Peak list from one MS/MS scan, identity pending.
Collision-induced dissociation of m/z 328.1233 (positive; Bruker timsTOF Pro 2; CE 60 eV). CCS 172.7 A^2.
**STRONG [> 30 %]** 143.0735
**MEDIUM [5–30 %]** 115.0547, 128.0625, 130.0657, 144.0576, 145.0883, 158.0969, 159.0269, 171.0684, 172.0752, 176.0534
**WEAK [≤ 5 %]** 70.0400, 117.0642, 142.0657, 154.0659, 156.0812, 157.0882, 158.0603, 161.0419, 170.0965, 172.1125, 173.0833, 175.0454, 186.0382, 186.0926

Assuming [M+H]+, what neutral mass results? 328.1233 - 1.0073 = 327.1160 Da.
formula_candidates=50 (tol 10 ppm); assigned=C16H17N5OS; error=+2.0 ppm; rdbe=11
Explaining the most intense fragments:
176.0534 C10H10NS+, loss of C6H8N4O
159.0269 C10H7S+, loss of C6H11N5O
70.0400 C2H4N3+, loss of C14H14N2OS
Correct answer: O=C(CCn1cncn1)Nc1nc2c3c(ccc2s1)CCCC3 with formula C16H17N5OS
